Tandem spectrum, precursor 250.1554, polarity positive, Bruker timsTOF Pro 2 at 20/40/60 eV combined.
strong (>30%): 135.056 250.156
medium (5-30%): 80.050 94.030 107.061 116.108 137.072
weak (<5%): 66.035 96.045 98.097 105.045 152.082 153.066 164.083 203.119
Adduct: [M+H]+
Neutral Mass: 249.1477
Fragments: 164.083 C8H10N3O+, 152.082 C7H10N3O+, 137.072 C7H9N2O+, 135.056 C7H7N2O+, 116.108 C6H14NO+, 107.061 C6H7N2+, 80.050 C5H6N+
Formula: C13H19N3O2
Smiles: Cc1ncc(C(=O)N2CC(C(C)(C)O)C2)c(C)n1
